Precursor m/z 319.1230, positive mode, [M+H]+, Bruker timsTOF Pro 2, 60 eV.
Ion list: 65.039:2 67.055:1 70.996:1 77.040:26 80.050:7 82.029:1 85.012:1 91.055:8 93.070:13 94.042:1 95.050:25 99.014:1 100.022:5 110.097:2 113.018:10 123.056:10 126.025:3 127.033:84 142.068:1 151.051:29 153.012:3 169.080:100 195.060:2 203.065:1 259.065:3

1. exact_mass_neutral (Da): 318.1150
2. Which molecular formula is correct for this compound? C15H18N4O2S
3. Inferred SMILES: C1c2sc(NC(=O)c3c(C)c(C)n[nH]c3=O)nc2CCC1C
4. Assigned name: 5,6-dimethyl-N-(6-methyl-4,5,6,7-tetrahydro-1,3-benzothiazol-2-yl)-3-oxo-2,3-dihydropyridazine-4-carboxamide
